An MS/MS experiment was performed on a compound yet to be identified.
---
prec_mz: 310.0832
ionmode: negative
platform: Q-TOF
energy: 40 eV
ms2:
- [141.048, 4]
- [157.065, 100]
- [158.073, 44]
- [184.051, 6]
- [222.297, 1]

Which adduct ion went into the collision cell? [M-H]-
Theoretical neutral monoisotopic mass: 311.0906
Q: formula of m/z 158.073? C9H8N3-
What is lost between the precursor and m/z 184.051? C6H6O3
What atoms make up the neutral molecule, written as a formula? C16H13N3O4
Hydrogen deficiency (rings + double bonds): 12
SMILES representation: c1(C(=O)Nc2ccc(-n3ccc(C(=O)O)n3)cc2)ccoc1C
